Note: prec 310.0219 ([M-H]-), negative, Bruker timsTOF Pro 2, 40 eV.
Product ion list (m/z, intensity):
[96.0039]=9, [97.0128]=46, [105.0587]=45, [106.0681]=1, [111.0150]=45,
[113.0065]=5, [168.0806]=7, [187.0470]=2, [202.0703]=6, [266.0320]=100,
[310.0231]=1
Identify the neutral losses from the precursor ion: CO2 (carbon dioxide) to 266.0320. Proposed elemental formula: C13H13NO4S2. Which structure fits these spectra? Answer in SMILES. Cc1ccc(S(=O)(=O)Nc2ccc(C(=O)O)c(C)c2)s1.
